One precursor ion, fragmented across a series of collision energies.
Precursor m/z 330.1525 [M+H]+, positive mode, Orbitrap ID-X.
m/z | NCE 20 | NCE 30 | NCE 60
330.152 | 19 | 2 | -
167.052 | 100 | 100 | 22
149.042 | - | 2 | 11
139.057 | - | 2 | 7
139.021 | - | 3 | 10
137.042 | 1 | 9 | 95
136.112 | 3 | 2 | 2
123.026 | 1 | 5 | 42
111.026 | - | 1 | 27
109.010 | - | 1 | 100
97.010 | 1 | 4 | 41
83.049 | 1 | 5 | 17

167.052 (C9H11OS+) is most intense at low collision energy but is overtaken by 109.010 (C6H5S+) at high collision energy.
Q: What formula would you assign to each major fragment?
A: 167.052 C9H11OS+; 149.042 C9H9S+; 137.042 C8H9S+; 123.026 C7H7S+; 111.026 C6H7S+; 109.010 C6H5S+; 97.010 C5H5S+; 83.049 C5H7O+
Q: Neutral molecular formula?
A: C19H23NO2S
Q: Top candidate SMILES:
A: Cc1cc(C)c(NC(=O)C2(c3cccs3)CCOCC2)c(C)c1
